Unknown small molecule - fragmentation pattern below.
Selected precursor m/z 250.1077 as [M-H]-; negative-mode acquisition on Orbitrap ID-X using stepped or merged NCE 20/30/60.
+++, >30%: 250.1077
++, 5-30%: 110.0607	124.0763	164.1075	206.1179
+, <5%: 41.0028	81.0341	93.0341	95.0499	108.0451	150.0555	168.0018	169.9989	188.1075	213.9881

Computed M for [M-H]-: 250.1077 + 1.0073 = 251.1150
Neutral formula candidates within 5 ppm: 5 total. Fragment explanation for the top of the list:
C7H18N5O3P +1.0 ppm, 66%
C11H19F2NOS -2.3 ppm, 64%
C13H17NO4 -3.1 ppm, 90%
We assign C13H17NO4, which fits the MS/MS peaks best (-3.1 ppm; RDBE = 6).
Fragment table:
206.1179 C12H16NO2-, loss of carbon dioxide (CO2)
188.1075 C12H14NO-, loss of CH2O3
164.1075 C10H14NO-, loss of C3H2O3
124.0763 C7H10NO-, loss of C6H6O3
110.0607 C6H8NO-, loss of C7H8O3
Substructures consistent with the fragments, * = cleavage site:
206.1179 *C1CCCCN1C(=O)c1oc(C)cc1C
Structure: Cc1cc(C)c(C(=O)N2CCCCC2C(=O)O)o1 (C13H17NO4).
